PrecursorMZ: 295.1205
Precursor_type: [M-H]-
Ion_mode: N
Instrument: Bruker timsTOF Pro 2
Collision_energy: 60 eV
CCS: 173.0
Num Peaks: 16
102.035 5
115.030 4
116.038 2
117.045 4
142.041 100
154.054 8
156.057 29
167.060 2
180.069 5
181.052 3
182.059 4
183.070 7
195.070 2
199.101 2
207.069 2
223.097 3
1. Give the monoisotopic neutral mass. 296.1273
2. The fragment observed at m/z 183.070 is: C10H7N4-
3. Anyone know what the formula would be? C16H16N4O2
4. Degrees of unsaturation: 11
5. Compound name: 4-{2-cyclopropyl-[1,2,4]triazolo[1,5-c]quinazolin-5-yl}butanoic acid
6. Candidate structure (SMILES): O=C(O)CCCc1nc2ccccc2c2nc(C3CC3)nn12
